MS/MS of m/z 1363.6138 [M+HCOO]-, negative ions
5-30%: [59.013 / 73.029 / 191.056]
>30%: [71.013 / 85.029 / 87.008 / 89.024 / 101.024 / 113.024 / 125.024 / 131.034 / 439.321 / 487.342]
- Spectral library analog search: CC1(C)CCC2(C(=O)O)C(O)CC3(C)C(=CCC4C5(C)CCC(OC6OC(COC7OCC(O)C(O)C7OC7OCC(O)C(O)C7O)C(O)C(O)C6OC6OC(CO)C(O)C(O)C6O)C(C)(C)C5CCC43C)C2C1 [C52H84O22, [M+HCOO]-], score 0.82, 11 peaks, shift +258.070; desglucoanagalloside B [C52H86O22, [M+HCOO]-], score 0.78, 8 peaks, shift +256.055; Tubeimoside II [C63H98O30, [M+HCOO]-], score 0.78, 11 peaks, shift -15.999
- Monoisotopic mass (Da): 1318.6194
- Which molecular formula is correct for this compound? C63H98O29
- Exercise: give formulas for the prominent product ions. 131.034 C5H7O4-, 113.024 C5H5O3-, 101.024 C4H5O3-, 85.029 C4H5O2-, 71.013 C3H3O2-
- Any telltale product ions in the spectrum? 113.024 = hexuronic-acid or hexose ring fragment, 59.013 = acetate or sugar cross-ring ion
- What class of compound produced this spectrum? Lipids and lipid-like molecules / Prenol lipids
- SMILES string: CC1OC(OC2C(OC(=O)C34C=CC5(C)C(=CCC6C7(C)CC(O)C(OC8OC(CO)C(O)C(O)C8OC8OCC(OC(=O)CC(C)(O)CC(=O)O)C(O)C8O)C(C)(C)C7CCC65C)C3CC(C)(C)CC4)OCC(O)C2OC2OCC(O)C(O)C2O)C(O)C(O)C1O
- Compound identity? Tubeimoside 1
- Source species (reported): Bolbostemma paniculatum
- Which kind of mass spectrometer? Orbitrap ID-X
- Energy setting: NCE 60
